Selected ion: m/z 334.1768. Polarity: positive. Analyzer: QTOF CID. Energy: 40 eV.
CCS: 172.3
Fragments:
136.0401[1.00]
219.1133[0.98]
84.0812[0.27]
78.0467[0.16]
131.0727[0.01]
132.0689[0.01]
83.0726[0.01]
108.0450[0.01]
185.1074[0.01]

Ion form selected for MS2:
[M+H]+
Deduce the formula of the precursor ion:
C17H24N3O4+
Determine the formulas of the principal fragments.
219.1133 C12H15N2O2+; 136.0401 C7H6NO2+; 84.0812 C5H10N+; 78.0467 C6H6+
m/z 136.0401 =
C7H6NO2+
Neutral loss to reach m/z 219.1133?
C5H9NO2
Which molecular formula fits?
C17H23N3O4
Rings/DBs:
8
Functional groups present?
amide, tertiary amine, nitro, benzene ring, piperidine, morpholine
Can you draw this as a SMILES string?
O=C(C1CCCCN1Cc1ccccc1[N+](=O)[O-])N1CCOCC1
